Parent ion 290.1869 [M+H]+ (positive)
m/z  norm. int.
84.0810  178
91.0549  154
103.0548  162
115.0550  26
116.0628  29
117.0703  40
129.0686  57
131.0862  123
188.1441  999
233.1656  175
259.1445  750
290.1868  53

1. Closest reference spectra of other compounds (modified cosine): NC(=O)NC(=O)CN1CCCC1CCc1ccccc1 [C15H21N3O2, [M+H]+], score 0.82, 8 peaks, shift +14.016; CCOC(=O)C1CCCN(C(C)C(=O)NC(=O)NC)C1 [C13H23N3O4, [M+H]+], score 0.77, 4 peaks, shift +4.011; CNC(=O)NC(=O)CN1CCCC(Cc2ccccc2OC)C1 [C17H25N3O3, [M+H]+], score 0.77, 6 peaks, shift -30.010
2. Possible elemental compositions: C13H24FN3O3 (-1.9 ppm), C16H23N3O2 (+2.1 ppm), C11H24ClN7 (+5.0 ppm), C9H20FN9O (+7.4 ppm), C13H27N3O2S (-9.6 ppm); 9 CHNOPSFCl formulas within 10 ppm
3. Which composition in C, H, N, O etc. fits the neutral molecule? C16H23N3O2
4. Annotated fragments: 259.1445 C15H19N2O2+; 233.1656 C14H21N2O+; 188.1441 C13H18N+; 103.0548 C8H7+; 84.0810 C5H10N+
5. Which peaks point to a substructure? 91.0549 = benzyl/tropylium; 84.0810 = tetrahydropyridinium (piperidine type)
6. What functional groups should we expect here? amide; imide; tertiary amine; urea; benzene ring; piperidine
7. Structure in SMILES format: CNC(=O)NC(=O)C(C)N1CCC(c2ccccc2)CC1
8. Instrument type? Bruker timsTOF Pro 2
9. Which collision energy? stepped 20/40/60 eV
10. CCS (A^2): 171.4
